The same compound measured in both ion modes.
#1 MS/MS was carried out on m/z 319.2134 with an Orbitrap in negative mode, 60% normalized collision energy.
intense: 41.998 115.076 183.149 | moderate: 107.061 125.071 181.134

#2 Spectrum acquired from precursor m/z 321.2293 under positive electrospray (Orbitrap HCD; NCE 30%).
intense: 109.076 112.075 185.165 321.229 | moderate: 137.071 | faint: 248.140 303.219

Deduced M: 320.2207 from 319.2134 as [M-H]-, 320.2220 from 321.2293 as [M+H]+.
1. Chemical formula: C17H28N4O2
2. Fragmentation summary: from the [M-H]- precursor, 183.149 C10H19N2O-, 181.134 C10H17N2O-, 125.071 C6H9N2O-, 107.061 C6H7N2-, 41.998 CNO-
3. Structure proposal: Cc1n[nH]c(C)c1CC(=O)N1CCC(C(=O)NCC(C)C)CC1
